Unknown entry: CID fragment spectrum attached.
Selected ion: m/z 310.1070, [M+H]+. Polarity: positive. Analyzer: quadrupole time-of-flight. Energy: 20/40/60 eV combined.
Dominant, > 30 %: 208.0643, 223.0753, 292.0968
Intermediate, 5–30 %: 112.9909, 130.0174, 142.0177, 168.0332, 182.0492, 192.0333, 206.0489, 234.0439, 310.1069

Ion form [M+H]+; neutral M computed as 310.1070 - 1.0073 = 309.0997.
Accurate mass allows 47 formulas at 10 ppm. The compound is C13H16ClN5O2 (+1.5 ppm, 8 rings plus double bonds).
Key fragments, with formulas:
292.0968 C13H15ClN5O+, loss of water (H2O)
208.0643 C10H11ClN3+, loss of C3H6N2O2
206.0489 C10H9ClN3+, loss of C3H8N2O2
192.0333 C9H7ClN3+, loss of C4H10N2O2
182.0492 C8H9ClN3+, loss of C5H8N2O2
168.0332 C7H7ClN3+, loss of C6H10N2O2
142.0177 C5H5ClN3+, loss of C8H12N2O2
130.0174 C4H5ClN3+, loss of C9H12N2O2
112.9909 C4H2ClN2+, loss of C9H15N3O2
Which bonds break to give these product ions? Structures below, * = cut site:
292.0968 *C1(Cc2nc(C)no2)CCCN(c2ncc(Cl)cn2)C1
208.0643 *CC1(*)CCCN(c2ncc(Cl)cn2)C1
206.0489 *CC1(*)CCCN(c2ncc(Cl)cn2)C1
192.0333 *C1(*)CCCN(c2ncc(Cl)cn2)C1
The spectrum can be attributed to 1-(5-chloropyrimidin-2-yl)-3-[(3-methyl-1,2,4-oxadiazol-5-yl)methyl]piperidin-3-ol, C13H16ClN5O2, N1(c2ncc(Cl)cn2)CCCC(O)(Cc2nc(C)no2)C1.
